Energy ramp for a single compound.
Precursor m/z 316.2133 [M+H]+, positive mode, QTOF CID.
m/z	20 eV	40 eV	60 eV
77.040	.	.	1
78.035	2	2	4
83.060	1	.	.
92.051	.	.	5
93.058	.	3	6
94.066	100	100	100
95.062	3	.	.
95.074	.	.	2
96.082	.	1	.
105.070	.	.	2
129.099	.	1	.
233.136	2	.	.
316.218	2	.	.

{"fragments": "94.066 C6H8N+", "formula": "C17H25N5O", "smiles": "CN1C(=O)CCC(CNCc2ccn(C)c2)C1c1nccn1C"}
